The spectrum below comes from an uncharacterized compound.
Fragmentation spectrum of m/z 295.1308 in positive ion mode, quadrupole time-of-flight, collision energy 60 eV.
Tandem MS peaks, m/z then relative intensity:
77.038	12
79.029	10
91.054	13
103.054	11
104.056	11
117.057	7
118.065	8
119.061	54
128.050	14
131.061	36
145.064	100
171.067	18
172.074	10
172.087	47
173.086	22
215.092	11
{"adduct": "[M+H]+", "formula": "C15H14N6O", "smiles": "CC(NC(=O)c1cnccn1)c1ccc(-n2cncn2)cc1"}
